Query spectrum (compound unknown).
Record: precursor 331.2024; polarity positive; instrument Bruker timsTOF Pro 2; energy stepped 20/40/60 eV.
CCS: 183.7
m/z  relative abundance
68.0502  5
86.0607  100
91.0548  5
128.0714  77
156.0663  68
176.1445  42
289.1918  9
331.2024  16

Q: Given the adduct [M+H]+, what is the neutral mass? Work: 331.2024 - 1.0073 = 330.1951 Da.
Q: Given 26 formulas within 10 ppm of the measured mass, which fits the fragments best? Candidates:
C12H26N8OS +0.3 ppm, 100%
C16H27FN2O4 -1.1 ppm, 100%
C19H26N2O3 +2.4 ppm, 100%
C14H27ClN6O +5.0 ppm, 100%
Parsimony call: C19H26N2O3 (+2.4 ppm, RDBE 8) beats C12H26N8OS, which covers the fragments equally but needs more heteroatom kinds.
Explaining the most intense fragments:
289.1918 C17H25N2O2+, loss of ketene (C2H2O)
176.1445 C12H18N+, loss of C7H9NO3
156.0663 C7H10NO3+, loss of C12H17N
128.0714 C6H10NO2+, loss of C13H17NO
91.0548 C7H7+, loss of C12H20N2O3
86.0607 C4H8NO+, loss of C15H19NO2
68.0502 C4H6N+, loss of C15H21NO3
Possible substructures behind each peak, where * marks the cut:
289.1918 *N1CC(O)CC1C(=O)N1CC(c2ccccc2)(C(C)C)C1
176.1445 *N1CC(c2ccccc2)(C(C)C)C1
156.0663 *C(=O)C1CC(O)CN1C(C)=O
128.0714 *C1CC(O)CN1C(C)=O
Structure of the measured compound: 1-[(2R,4S)-4-hydroxy-2-[3-phenyl-3-(propan-2-yl)azetidine-1-carbonyl]pyrrolidin-1-yl]ethan-1-one, C19H26N2O3, CC(=O)N1CC(O)CC1C(=O)N1CC(c2ccccc2)(C(C)C)C1.
Some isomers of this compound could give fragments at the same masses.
